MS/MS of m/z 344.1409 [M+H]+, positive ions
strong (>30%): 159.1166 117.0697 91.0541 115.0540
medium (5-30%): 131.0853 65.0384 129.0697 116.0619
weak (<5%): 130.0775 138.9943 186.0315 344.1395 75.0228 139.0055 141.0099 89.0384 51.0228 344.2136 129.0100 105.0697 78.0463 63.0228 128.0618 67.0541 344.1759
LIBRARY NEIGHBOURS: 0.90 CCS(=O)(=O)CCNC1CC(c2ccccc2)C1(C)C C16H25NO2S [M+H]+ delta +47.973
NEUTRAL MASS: 343.1339
FORMULA: C20H22ClNO2
PRECURSOR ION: C20H23ClNO2+
FRAGMENTS: 159.1166 C12H15+; 117.0697 C9H9+; 91.0541 C7H7+
DIAGNOSTIC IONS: 91.0541 = benzyl/tropylium
NAME: 2-(4-chlorophenoxy)-N-[1-(5,6,7,8-tetrahydro-2-naphthalenyl)ethyl]acetamide
SMILES: CC(NC(=O)COc1ccc(Cl)cc1)c1ccc2c(c1)CCCC2
INSTRUMENT: Orbitrap ID-X, MSn scans merged into one pseudo-MS2
COLLISION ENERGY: stepped or merged NCE 20/30/40/60
